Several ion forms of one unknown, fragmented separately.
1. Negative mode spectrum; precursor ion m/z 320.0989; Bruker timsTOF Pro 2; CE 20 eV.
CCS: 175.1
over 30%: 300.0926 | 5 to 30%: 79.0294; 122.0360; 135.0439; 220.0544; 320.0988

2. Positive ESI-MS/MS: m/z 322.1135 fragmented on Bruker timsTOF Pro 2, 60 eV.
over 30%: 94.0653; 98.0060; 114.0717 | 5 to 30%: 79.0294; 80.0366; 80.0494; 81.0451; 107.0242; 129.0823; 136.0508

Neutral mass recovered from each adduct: 321.1062 from 320.0989 as [M-H]-, 321.1062 from 322.1135 as [M+H]+.
formula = C14H16FN5OS
fragments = from the [M+H]+ precursor, 114.0717 C6H9FN+, 107.0242 C5H3N2O+, 98.0060 C4H4NS+, 94.0653 C6H8N+, 80.0494 C5H6N+
smiles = O=C(NCC1CC(F)CN1Cc1nccs1)c1ccnnc1
